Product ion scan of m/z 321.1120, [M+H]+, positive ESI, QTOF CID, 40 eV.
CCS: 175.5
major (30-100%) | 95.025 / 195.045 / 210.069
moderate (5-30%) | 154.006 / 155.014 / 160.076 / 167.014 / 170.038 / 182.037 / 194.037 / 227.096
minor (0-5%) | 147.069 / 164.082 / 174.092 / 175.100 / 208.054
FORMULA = C15H17ClN4O2
SMILES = COc1ccc(Cl)cc1N1CCC(NC(=O)c2cn[nH]c2)C1
